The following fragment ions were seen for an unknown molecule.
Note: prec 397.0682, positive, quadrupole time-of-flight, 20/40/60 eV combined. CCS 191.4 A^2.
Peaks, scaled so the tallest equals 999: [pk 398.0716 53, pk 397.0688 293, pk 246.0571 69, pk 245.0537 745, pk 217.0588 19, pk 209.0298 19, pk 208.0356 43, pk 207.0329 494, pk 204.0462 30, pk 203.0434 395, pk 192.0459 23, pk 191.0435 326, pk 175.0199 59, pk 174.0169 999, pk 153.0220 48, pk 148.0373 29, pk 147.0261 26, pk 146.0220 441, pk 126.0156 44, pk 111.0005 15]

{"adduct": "[M+H]+", "formula": "C17H12ClF3N4O2", "smiles": "O=C(NCCc1nc(-c2ccc(Cl)cc2)no1)c1cncc(C(F)(F)F)c1"}
